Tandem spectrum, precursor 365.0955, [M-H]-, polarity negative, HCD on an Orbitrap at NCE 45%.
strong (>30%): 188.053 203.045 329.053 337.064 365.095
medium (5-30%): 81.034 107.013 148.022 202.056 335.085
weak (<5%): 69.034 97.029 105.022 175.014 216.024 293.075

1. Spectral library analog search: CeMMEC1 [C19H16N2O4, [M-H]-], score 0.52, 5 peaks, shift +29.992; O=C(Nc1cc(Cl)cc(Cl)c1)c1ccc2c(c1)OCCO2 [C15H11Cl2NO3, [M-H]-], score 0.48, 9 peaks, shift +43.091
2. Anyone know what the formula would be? C20H18N2O3S
3. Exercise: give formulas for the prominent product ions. 337.064 C18H13N2O3S-, 188.053 C11H10NS-, 107.013 C6H3O2-
4. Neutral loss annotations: C2H4 (ethylene) to 337.064
5. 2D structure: Cc1ccc(-c2csc(NC(=O)c3ccc4c(c3)OCCO4)n2)c(C)c1
